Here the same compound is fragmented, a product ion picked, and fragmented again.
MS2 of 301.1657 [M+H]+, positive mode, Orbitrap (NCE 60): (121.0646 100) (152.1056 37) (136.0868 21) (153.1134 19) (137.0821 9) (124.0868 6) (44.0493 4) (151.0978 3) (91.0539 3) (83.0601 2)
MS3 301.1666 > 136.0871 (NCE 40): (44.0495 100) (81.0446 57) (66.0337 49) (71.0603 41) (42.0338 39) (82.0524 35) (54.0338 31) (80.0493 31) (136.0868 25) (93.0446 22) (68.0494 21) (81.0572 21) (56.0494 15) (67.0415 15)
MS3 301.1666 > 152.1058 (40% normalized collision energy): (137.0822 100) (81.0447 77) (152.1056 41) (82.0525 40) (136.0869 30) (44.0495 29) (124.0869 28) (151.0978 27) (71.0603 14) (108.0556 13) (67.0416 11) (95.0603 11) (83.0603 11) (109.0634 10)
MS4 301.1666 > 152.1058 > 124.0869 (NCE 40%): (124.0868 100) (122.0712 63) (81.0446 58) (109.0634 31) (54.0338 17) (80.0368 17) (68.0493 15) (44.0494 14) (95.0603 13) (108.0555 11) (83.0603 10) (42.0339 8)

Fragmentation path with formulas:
C16H21N4O2+ -(C9H11NO2)-> C7H10N3+
C16H21N4O2+ -(C9H9O2)-> C7H12N4+ -(CH2N)-> C6H10N3+
FORMULA: C16H20N4O2
SMILES: COc1ccc(CC(=O)NCc2ccnc(N(C)C)n2)cc1
